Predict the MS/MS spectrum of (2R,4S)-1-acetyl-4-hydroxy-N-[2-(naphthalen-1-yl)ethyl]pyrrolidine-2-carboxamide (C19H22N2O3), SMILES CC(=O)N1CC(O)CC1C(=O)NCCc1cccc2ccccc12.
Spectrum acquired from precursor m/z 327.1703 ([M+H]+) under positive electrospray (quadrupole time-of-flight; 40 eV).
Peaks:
68.050	79	C4H6N+
86.060	999	C4H8NO+
128.071	271	C6H10NO2+
155.085	43	C12H11+
156.066	30	C7H10NO3+
CCS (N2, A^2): 170.2
